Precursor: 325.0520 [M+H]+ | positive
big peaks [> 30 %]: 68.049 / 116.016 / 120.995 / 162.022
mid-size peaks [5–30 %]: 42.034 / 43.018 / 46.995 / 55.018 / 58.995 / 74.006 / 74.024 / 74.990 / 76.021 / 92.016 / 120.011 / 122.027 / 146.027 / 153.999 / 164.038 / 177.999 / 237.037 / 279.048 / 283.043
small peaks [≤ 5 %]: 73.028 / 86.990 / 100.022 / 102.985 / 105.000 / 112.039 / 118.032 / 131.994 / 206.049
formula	C10H16N2O6S2
groups	carboxylic acid; amide
smiles	CC(=O)NC(CSSCC(NC(C)=O)C(=O)O)C(=O)O
name	N,N'-Diacetyl-L-cystine
instrument	Orbitrap ID-X, MSn scans merged into one pseudo-MS2
collision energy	stepped or merged NCE 20/30/40/60
